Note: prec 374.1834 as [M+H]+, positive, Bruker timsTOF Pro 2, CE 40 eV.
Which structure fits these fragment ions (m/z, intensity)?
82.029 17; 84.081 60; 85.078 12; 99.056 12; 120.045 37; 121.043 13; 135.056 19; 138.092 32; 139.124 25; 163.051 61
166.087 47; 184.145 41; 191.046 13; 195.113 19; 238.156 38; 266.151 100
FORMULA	C18H23N5O4
SMILES	O=C(CCc1nc(-c2ccco2)no1)N1CCCC(N2CCNCC2=O)C1
